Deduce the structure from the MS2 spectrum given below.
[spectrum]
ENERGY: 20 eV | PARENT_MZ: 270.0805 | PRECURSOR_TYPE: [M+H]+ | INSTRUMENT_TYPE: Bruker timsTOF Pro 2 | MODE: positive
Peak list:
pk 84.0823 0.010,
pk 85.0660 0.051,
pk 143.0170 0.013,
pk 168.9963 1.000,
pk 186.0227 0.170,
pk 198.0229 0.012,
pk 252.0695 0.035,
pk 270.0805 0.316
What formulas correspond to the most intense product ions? 186.0227 C7H8NO3S+; 168.9963 C7H5O3S+; 85.0660 C5H9O+
The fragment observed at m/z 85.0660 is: C5H9O+
Single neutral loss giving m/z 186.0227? C5H8O
What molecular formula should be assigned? C12H15NO4S
Which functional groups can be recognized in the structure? ester, amide, methoxy, thiophene
Best-matching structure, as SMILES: COC(=O)c1ccc(C(=O)NCC2CCCO2)s1
